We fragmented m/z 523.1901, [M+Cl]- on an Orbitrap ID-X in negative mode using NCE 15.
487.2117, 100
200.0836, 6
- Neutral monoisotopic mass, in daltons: 488.2206
- Candidate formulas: C23H32N6O4S (+0.3 ppm), C20H31ClF2N8O2 (-4.0 ppm), C20H38FO10P (+4.2 ppm); 125 CHNOPSFCl formulas within 5 ppm
- Formula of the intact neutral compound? C23H32N6O4S
- Name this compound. 2-[2-ethoxy-5-(4-ethylpiperazin-1-yl)sulfonylphenyl]-5-methyl-7-propyl-1H-imidazo[5,1-f][1,2,4]triazin-4-one
- Give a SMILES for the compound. c1c(S(=O)(=O)N2CCN(CC)CC2)ccc(OCC)c1-c1nc(=O)c2c(C)nc(CCC)n2[nH]1
